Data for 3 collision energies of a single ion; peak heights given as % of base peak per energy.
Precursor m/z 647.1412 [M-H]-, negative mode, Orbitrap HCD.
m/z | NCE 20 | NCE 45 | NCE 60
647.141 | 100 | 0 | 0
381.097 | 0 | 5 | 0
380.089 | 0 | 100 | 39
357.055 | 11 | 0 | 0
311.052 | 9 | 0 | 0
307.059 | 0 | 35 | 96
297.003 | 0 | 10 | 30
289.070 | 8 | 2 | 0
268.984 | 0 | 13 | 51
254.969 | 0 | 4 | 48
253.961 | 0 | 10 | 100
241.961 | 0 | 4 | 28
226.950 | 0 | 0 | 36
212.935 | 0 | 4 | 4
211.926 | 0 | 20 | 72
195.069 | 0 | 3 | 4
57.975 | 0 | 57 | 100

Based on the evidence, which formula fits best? C29H34Cl2N6O3S2. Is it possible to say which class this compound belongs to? Diazinanes / Piperazines. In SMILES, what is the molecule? O=C(Nc1nc(-c2cc(Cl)cs2)c(N2CCN(C3CCCCC3)CC2)s1)c1cnc(N2CCC(C(=O)O)CC2)c(Cl)c1. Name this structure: Avatrombopag.
